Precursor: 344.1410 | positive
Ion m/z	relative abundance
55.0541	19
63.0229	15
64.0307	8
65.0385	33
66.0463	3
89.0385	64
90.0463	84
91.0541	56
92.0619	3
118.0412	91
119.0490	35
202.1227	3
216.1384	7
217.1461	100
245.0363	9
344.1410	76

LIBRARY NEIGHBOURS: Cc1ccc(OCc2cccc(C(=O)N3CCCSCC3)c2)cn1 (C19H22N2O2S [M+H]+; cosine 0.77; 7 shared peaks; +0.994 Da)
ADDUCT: [M+H]+
FORMULA: C20H22ClNO2
SMILES: CC1CCCCN1C(=O)c1cccc(COc2ccccc2Cl)c1
INSTRUMENT: Orbitrap ID-X, MSn scans merged into one pseudo-MS2
COLLISION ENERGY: stepped or merged NCE 20/40/45/60
